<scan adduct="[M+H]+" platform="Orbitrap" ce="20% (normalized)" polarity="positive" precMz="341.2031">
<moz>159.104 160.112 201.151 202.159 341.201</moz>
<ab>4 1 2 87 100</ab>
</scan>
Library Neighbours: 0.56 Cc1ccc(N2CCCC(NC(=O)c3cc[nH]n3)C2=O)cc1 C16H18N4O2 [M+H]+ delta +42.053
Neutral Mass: 340.1951
Formula: C21H25FN2O
Fragments: 202.159 C14H20N+, 159.104 C11H13N+
Groups: amide, aniline nitrogen, benzene ring, aryl fluoride
Smiles: CCCN1CCCc2cc(CCNC(=O)c3ccccc3F)ccc21
